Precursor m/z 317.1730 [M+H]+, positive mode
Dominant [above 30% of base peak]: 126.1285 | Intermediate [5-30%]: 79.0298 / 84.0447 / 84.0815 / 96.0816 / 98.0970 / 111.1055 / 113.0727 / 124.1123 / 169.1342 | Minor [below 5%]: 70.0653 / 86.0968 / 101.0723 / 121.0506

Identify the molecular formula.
C15H20N6O2
What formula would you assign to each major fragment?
169.1342 C9H17N2O+; 126.1285 C8H16N+; 96.0816 C6H10N+; 84.0815 C5H10N+; 79.0298 C4H3N2+
What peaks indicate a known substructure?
84.0815 = tetrahydropyridinium (piperidine type)
Annotated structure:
CC(CN1CCCCC1)NC(=O)c1nc(-c2cnccn2)no1
Proper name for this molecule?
N-[1-(piperidin-1-yl)propan-2-yl]-3-(pyrazin-2-yl)-1,2,4-oxadiazole-5-carboxamide
Instrument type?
Bruker timsTOF Pro 2
CE:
60 eV
